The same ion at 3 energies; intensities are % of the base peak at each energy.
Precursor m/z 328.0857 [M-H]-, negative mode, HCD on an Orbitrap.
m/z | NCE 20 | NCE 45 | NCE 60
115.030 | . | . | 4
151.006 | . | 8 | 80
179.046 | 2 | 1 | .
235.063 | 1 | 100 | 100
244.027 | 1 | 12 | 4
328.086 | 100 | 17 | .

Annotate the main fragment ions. 244.027 C12H7ClN3O-. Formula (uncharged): C17H16ClN3O2. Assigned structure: CCCCC(=O)Nc1ccc(-c2nc3ncccc3o2)c(Cl)c1.
